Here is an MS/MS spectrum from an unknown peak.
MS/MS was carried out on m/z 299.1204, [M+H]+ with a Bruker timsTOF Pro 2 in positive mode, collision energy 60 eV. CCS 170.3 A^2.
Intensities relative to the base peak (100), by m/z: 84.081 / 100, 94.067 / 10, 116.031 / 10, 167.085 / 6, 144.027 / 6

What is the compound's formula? C14H16F2N2O3. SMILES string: N1(C(C)=O)CCC(C)(C(=O)Nc2cc(F)cc(F)c2O)C1.
